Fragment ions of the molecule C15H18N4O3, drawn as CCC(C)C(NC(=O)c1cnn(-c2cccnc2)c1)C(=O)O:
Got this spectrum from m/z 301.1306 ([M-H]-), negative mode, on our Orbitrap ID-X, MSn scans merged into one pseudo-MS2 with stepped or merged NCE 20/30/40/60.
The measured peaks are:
mz|height
144.0566|1.00
93.0458|0.87
301.1304|0.67
117.0459|0.62
230.1296|0.52
65.9985|0.20
50.0034|0.19
257.1405|0.18
156.0661|0.06
145.0408|0.06
40.0191|0.06
66.0349|0.05
